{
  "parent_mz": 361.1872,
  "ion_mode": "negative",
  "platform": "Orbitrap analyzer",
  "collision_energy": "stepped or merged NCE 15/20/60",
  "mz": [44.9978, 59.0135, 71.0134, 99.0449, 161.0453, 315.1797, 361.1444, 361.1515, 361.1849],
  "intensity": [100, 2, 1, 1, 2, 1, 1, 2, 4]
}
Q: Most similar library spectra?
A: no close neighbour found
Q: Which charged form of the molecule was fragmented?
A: [M+HCOO]-
Q: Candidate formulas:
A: C12H24F4N4O (+1.2 ppm), C16H28O6 (+1.3 ppm), C10H21FN10O (+1.9 ppm), C8H26FN8O2P (-3.3 ppm); 10 CHNOPSFCl formulas within 5 ppm
Q: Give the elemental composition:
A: C16H28O6
Q: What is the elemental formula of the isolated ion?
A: C17H29O8-
Q: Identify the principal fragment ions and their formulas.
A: 44.9978 CHO2-
Q: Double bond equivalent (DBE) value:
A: 3
Q: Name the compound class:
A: Lipids and lipid-like molecules > Fatty Acyls > Fatty acyl glycosides
Q: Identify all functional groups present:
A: alcohol; glycoside; prenyl
Q: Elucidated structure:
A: OC1C(OC(C)(C=C)CCC=C(C)C)OC(CO)C(O)C1O
